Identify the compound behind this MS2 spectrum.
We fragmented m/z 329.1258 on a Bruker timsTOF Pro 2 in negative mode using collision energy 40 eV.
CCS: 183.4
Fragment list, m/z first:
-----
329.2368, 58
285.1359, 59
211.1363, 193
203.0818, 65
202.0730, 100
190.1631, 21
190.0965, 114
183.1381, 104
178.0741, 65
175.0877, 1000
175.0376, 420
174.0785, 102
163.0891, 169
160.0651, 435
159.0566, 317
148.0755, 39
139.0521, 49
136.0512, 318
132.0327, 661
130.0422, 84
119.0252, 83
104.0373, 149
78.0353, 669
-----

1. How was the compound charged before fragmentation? [M-H]-
2. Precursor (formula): C16H17N4O4-
3. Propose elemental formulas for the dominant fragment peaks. 175.0877 C10H11N2O-, 132.0327 C7H4N2O-, 78.0353 C5H4N-
4. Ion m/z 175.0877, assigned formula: C10H11N2O-
5. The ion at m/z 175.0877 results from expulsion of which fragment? C6H6N2O3
6. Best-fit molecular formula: C16H18N4O4
7. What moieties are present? carboxylic acid; amide; pyridine
8. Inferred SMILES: c1(C(=O)O)cc(C(=O)NC(c2nc(C3CC3)no2)C(C)C)ccn1
9. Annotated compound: 4-{[1-(3-cyclopropyl-1,2,4-oxadiazol-5-yl)-2-methylpropyl]carbamoyl}pyridine-2-carboxylic acid
